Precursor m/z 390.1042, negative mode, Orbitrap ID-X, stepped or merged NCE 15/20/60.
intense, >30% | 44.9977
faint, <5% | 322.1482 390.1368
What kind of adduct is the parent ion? [M+HCOO]-. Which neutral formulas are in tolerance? C16H16FN5OS (+0.1 ppm), C12H19ClF3N3O3 (-2.0 ppm), C9H20ClN5O7 (+2.5 ppm), C20H21Cl2N (+2.6 ppm); 35 CHNOPSFCl formulas within 5 ppm. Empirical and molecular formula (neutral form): C16H16FN5OS. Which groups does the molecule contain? amide; benzene ring; thiazole. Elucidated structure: NC(=O)c1cccc(-c2nc(-c3cn(CCCCF)nn3)cs2)c1.
